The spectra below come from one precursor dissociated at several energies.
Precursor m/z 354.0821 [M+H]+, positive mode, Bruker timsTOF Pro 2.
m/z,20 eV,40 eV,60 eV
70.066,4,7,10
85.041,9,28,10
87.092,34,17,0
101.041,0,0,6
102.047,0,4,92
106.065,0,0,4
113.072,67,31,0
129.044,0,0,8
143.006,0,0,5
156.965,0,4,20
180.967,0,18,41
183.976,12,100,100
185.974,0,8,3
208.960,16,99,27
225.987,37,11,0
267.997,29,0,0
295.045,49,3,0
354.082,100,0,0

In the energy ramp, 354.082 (C15H21BrN3O2+) starts as the base peak and 183.976 (C7H7BrN+) ends as it.
Major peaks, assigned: 295.045 C13H16BrN2O+, 267.997 C11H11BrNO2+, 225.987 C9H9BrNO+, 208.960 C9H6BrO+, 183.976 C7H7BrN+, 180.967 C8H6Br+, 156.965 C6H6Br+, 113.072 C5H9N2O+. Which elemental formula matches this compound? C15H20BrN3O2. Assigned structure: C(CC(=O)N1CCC(N)C1)(NC(C)=O)c1ccc(Br)cc1.
